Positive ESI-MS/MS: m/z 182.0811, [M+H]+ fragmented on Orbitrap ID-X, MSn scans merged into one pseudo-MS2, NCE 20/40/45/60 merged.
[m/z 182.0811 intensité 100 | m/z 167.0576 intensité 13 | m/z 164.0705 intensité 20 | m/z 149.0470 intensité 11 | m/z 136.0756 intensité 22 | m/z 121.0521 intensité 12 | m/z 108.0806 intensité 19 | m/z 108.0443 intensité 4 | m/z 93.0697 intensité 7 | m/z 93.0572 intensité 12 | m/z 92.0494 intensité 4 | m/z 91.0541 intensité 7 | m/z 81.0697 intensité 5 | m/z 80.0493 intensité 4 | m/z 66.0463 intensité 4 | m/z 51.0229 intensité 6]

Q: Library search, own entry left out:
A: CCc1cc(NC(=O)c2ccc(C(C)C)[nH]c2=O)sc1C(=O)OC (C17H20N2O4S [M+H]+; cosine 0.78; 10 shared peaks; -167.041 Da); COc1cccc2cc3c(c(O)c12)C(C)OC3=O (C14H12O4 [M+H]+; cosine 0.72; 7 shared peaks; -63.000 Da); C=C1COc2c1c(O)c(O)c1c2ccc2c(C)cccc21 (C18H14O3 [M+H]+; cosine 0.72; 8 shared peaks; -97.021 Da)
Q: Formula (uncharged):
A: C9H11NO3
Q: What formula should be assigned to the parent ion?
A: C9H12NO3+
Q: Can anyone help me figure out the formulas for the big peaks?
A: 167.0576 C8H9NO3+, 164.0705 C9H10NO2+, 149.0470 C8H7NO2+, 136.0756 C8H10NO+, 121.0521 C7H7NO+, 108.0806 C7H10N+, 93.0572 C6H7N+, 92.0494 C6H6N+
Q: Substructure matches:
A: carboxylic acid; pyridine
Q: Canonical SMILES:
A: c1(=O)[nH]c(C(C)C)ccc1C(=O)O
